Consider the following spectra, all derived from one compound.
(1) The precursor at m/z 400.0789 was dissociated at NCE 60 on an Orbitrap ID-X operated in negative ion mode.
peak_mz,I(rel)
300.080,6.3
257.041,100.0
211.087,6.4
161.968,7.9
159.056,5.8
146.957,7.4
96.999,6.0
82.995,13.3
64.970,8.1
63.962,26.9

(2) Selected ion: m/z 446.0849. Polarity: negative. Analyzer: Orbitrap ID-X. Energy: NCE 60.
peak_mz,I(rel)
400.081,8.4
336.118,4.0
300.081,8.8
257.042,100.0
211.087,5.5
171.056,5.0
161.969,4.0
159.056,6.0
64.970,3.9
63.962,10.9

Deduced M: 401.0862 from 400.0789 as [M-H]-, 401.0867 from 446.0849 as [M+HCOO]-.
formula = C19H19N3O3S2
fragments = from the [M-H]- precursor, 257.041 C10H13N2O2S2-; 161.968 C4H4NO2S2-; 82.995 C4H3S-; 64.970 HO2S-; 63.962 O2S-
smiles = [nH]1ccc2ccc(C(=O)N3CC4CC3CC4NS(=O)(=O)c3cccs3)cc12
